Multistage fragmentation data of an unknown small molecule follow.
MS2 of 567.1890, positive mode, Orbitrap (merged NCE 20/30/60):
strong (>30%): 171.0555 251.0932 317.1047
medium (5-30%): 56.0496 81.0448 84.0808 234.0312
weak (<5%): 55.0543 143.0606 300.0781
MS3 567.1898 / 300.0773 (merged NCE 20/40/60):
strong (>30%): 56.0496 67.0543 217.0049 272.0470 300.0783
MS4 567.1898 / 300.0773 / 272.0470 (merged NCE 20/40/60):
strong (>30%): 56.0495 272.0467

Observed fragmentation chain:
C27H26F3N8OS+, minus C14H13N5O gives C13H13F3N3S+, minus C2H4 gives C11H9F3N3S+
{"adduct": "[M+H]+", "formula": "C27H25F3N8OS", "smiles": "c1c(C#N)n(Cc2cn[nH]c2)c2cc(O)c(CN3CCC(Nc4ncnc5sc(CC(F)(F)F)cc45)CC3)cc12"}
